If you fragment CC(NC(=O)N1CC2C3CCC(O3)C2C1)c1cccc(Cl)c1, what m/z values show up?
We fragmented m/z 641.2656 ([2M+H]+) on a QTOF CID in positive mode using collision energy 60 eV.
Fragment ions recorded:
183.118; 0.039 | 167.082; 0.041 | 166.087; 0.593 | 140.107; 1.000 | 139.031; 0.056 | 122.096; 0.047 | 95.086; 0.024 | 95.083; 0.024
